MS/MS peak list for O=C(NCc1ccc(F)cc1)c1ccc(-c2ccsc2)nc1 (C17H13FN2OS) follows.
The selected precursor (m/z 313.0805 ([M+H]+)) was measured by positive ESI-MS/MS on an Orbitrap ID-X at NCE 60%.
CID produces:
96.0442:14 109.0446:93[C7H6F+] 135.0261:14 161.0293:43[C9H7NS+] 162.0371:76[C9H8NS+] 178.0320:12 190.0320:100[C10H8NOS+] 193.0192:12 205.0430:20[C10H9N2OS+] 215.0273:10[C11H7N2OS+] 217.0430:28[C11H9N2OS+] 313.0803:11[C17H14FN2OS+]
